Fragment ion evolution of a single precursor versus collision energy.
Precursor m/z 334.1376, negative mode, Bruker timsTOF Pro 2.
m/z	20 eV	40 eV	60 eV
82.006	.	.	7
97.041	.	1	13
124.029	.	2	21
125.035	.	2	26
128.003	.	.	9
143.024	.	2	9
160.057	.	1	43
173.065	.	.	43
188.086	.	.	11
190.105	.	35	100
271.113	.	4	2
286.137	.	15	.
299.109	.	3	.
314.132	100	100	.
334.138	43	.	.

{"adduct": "[M-H]-", "fragments": "314.132 C17H17FN3O2-, 286.137 C16H17FN3O-, 173.065 C11H8FN-, 160.057 C10H7FN-, 125.035 C5H5N2O2-, 97.041 C4H5N2O-", "formula": "C17H19F2N3O2", "name": "N-{[1-(2,6-difluorophenyl)cyclopentyl]methyl}-5-hydroxy-1-methyl-1H-pyrazole-3-carboxamide", "smiles": "Cn1nc(C(=O)NCC2(c3c(F)cccc3F)CCCC2)cc1O"}
